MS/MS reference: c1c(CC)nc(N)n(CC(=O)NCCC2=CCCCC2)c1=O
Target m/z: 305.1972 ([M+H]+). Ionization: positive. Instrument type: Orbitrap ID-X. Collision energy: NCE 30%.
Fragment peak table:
```text
109.101 / 4 (C8H13+)
126.127 / 4 (C8H16N+)
151.075 / 7
152.081 / 14 (C7H10N3O+)
180.076 / 100 (C8H10N3O2+)
```
